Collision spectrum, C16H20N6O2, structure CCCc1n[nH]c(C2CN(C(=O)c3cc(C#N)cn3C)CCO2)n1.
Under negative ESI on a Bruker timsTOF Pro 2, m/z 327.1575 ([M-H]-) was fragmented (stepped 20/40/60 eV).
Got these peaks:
Peak: 91.030 / 6 C5H3N2-, Peak: 95.049 / 5
Peak: 103.031 / 12 C6H3N2-, Peak: 105.046 / 47 C6H5N2-
Peak: 124.088 / 6 C6H10N3-, Peak: 149.036 / 17
Peak: 152.083 / 8 C7H10N3O-, Peak: 327.158 / 100 C16H19N6O2-
CCS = 179.0
